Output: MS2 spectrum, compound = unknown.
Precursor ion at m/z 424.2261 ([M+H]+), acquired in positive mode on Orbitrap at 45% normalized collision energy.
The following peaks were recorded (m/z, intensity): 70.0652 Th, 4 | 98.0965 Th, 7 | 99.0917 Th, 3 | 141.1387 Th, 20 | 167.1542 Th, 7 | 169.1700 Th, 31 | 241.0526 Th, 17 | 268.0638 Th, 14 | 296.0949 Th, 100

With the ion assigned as [M+H]+, the free molecule has mass 424.2261 - 1.0073 = 423.2188.
The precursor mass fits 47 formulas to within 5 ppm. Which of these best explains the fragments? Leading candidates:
C24H30ClN5 -0.4 ppm, 100%
C13H29N9O7 -0.4 ppm, 100%
C21H33N3O4S -0.8 ppm, 100%
C22H26FN7O +1.3 ppm, 100%
C18H31F2N3O6 +1.7 ppm, 100%
Coverage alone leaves C24H30ClN5 and C13H29N9O7 tied. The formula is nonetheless C24H30ClN5 (-0.4 ppm, RDBE 12).
My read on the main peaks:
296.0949 C17H15ClN3+, loss of C7H16N2
268.0638 C15H11ClN3+, loss of C9H20N2
241.0526 C14H10ClN2+, loss of C10H21N3
169.1700 C10H21N2+, loss of C14H10ClN3
167.1542 C10H19N2+, loss of C14H12ClN3
141.1387 C8H17N2+, loss of C16H14ClN3
98.0965 C6H12N+, loss of C18H19ClN4
Pieces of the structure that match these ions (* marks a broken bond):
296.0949 *CCCNc1nc(-c2ccc(Cl)cc2)nc2ccccc12
268.0638 *CNc1nc(-c2ccc(Cl)cc2)nc2ccccc12
241.0526 *c1nc(-c2ccc(Cl)cc2)nc2ccccc12
169.1700 *CCCN1CCN(CCC)CC1
It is 2-(4-chlorophenyl)-N-[3-(4-propylpiperazin-1-yl)propyl]quinazolin-4-amine, C24H30ClN5; SMILES string CCCN1CCN(CCCNc2nc(-c3ccc(Cl)cc3)nc3ccccc23)CC1.
